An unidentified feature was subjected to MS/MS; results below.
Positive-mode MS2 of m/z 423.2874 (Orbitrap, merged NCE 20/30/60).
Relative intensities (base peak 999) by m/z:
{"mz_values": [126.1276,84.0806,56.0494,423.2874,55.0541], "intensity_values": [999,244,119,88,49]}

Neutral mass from [M+H]+: 423.2874 - 1.0073 = 422.2801 Da.
Elemental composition C24H34N6O (+1.7 ppm, RDBE 11), picked from 25 formulas within 5 ppm.
Explained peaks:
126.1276 C8H16N+, loss of C16H19N5O
84.0806 C5H10N+, loss of C19H25N5O; tetrahydropyridinium (piperidine type)
56.0494 C3H6N+, loss of C21H29N5O
55.0541 C4H7+, loss of C20H28N6O
These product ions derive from CC(C)N1CCC(N2CCCN(c3cccc(C(=O)Nc4ccncc4)n3)CC2)CC1, molecular formula C24H34N6O.
